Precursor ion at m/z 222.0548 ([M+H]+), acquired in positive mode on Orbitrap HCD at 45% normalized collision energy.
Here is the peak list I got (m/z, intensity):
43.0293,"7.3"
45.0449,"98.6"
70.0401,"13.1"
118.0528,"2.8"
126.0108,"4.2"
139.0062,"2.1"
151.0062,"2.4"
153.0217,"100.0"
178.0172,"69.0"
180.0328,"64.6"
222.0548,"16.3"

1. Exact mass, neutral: 221.0468
2. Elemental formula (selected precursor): C9H9ClN5+
3. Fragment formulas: 126.0108 C6H5ClN+
4. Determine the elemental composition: C9H8ClN5
5. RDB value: 8
6. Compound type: Organoheterocyclic compounds > Triazines > Aminotriazines
7. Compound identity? Chlorazanil
8. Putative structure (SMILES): Nc1ncnc(Nc2ccc(Cl)cc2)n1
